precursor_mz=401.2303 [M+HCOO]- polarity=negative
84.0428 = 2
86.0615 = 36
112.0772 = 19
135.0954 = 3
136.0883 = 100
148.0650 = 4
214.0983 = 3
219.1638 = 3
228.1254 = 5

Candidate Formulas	C19H28N6O (-1.0 ppm), C18H32F4O2 (-4.9 ppm), C12H33N6O4P (+5.6 ppm); 28 CHNOPSFCl formulas within 10 ppm
Formula	C19H28N6O
Precursor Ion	C20H29N6O3-
Smiles	CCc1nc(C)cc(NCC2CCC(=O)N(CC)C2c2cnn(C)c2)n1
Instrument	Bruker timsTOF Pro 2
Collision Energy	60 eV
Ccs	201.8
